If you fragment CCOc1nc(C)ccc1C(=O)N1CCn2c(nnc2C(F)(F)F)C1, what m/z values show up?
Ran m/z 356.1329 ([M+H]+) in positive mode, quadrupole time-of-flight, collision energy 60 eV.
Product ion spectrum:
80.0504;24 92.0505;4 108.0453;40 120.0450;2 136.0401;100 138.0558;2 164.0709;2
Ion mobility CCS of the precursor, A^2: 176.2
